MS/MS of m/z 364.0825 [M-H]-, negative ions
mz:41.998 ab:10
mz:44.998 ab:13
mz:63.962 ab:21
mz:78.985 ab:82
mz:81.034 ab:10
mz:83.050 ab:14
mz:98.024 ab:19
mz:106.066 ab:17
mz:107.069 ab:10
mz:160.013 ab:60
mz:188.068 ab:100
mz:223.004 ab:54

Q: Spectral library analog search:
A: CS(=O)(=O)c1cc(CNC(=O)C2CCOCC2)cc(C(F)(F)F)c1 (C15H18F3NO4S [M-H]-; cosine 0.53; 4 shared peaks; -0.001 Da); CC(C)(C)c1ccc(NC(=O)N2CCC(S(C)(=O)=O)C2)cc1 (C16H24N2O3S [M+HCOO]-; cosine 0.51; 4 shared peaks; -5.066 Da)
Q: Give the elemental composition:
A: C15H18F3NO4S
Q: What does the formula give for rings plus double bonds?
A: 6
Q: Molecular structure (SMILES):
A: CS(=O)(=O)c1cc(CNC(=O)C2(O)CCCC2)cc(C(F)(F)F)c1
Q: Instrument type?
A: Orbitrap ID-X
Q: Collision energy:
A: NCE 60%
